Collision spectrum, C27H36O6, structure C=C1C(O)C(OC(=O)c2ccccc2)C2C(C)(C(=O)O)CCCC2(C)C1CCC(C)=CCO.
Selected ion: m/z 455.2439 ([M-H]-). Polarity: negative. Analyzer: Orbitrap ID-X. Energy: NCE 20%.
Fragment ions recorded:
60.9928 ... 48, 121.0293 ... 43 "C7H5O2-", 173.1331 ... 20 "C13H17-", 235.1481 ... 6, 237.1640 ... 7 "C18H21-", 253.1951 ... 100 "C19H25-", 271.2055 ... 38 "C19H27O-", 333.2050 ... 6 "C20H29O4-"
